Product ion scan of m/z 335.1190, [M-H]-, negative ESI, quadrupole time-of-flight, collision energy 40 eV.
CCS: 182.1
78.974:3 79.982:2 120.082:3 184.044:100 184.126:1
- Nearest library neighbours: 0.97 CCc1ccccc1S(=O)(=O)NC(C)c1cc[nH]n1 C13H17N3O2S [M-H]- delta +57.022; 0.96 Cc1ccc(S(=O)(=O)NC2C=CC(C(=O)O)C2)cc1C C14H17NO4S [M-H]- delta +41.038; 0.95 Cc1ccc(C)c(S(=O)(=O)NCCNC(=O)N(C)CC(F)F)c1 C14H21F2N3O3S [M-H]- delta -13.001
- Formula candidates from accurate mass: C15H20N4O3S (+2.0 ppm), C14H23Cl2FN4 (-6.3 ppm), C8H20F3N6O3P (-7.1 ppm); 66 CHNOPSFCl formulas within 10 ppm
- Molecular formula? C15H20N4O3S
- Precursor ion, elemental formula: C15H19N4O3S-
- Which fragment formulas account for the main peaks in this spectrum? 184.044 C8H10NO2S-
- Which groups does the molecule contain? sulfonamide; benzene ring
- Canonical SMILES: CCc1ccccc1S(=O)(=O)NCc1nnc(C2CCOC2)[nH]1
